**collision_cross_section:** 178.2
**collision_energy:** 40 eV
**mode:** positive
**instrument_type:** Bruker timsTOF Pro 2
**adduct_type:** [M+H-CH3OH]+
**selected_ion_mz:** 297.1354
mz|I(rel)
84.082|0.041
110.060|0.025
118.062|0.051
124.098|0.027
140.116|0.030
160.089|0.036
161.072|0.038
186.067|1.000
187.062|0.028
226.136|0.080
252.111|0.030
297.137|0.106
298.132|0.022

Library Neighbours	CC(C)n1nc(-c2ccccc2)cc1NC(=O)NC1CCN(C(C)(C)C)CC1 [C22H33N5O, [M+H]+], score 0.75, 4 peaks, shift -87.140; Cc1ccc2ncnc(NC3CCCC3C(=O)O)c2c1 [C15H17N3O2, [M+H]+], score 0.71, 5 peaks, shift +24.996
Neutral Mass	328.1535
Formula	C17H20N4O3
Fragments	226.136 C14H16N3+, 186.067 C10H8N3O+, 84.082 C5H10N+
Groups	amide; methoxy; carbamate; benzene ring; imidazole
Smiles	COC(=O)NC1(C(=O)Nc2ccc(-c3ncc[nH]3)cc2)CCCC1
Name	methyl N-(1-{[4-(1H-imidazol-2-yl)phenyl]carbamoyl}cyclopentyl)carbamate
